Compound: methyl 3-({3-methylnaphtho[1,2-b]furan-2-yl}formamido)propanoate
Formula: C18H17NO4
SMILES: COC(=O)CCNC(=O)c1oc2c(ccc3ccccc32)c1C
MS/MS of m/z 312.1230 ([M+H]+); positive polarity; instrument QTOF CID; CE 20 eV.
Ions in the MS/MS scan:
**MEDIUM [5-30%]** 238.087 [C15H12NO2+],280.097 [C17H14NO3+],312.124 [C18H18NO4+]
**TALL [above 30% of base peak]** 209.060 [C14H9O2+]
CCS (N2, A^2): 174.4
